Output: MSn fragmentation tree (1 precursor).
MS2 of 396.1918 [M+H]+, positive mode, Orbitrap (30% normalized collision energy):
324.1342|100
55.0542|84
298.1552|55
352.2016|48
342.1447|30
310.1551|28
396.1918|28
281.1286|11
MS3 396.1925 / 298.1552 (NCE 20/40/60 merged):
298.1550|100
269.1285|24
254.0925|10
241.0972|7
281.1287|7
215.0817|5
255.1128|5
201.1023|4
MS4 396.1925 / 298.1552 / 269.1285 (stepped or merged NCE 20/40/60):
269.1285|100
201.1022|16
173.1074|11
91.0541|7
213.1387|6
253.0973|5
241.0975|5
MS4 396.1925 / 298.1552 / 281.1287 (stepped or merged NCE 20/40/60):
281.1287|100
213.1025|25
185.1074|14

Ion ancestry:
C22H26N3O4+, minus C5H6O2 gives C17H20N3O2+, minus CH3N gives C16H17N2O2+
C22H26N3O4+, minus C5H6O2 gives C17H20N3O2+, minus H3N gives C17H17N2O2+
formula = C22H25N3O4
class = Phenylpyridines
smiles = O=C1Nc2nc(-c3c(O)cccc3OCC3CC3)cc(C3CCCNC3)c2CO1
